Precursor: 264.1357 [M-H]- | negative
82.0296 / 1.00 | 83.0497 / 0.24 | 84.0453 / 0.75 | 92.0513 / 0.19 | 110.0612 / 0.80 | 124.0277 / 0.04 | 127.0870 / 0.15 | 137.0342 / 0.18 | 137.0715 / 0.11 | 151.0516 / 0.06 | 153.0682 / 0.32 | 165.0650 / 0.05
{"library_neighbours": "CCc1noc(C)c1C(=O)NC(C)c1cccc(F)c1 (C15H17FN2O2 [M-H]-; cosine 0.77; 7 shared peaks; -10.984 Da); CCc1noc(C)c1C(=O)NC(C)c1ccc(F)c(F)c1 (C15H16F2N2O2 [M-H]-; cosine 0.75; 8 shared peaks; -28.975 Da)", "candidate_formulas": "C13H19N3O3 (+1.3 ppm), C11H21F2N3S (+2.1 ppm), C10H20FN3O4 (-3.0 ppm), C12H24ClNO3 (-5.6 ppm), C13H19F4N (-9.0 ppm); 10 CHNOPSFCl formulas within 10 ppm", "formula": "C13H19N3O3", "precursor_ion": "C13H18N3O3-", "fragments": "153.0682 C7H9N2O2-; 137.0342 C6H5N2O2-; 127.0870 C6H11N2O-; 110.0612 C6H8NO-; 92.0513 C6H6N-; 84.0453 C4H6NO-; 83.0497 C5H7O-; 82.0296 C4H4NO-", "groups": "amide", "smiles": "CCc1noc(C)c1C(=O)NCCNC(=O)C1CC1", "instrument": "Bruker timsTOF Pro 2", "collision_energy": "40 eV", "ccs": "165.2"}
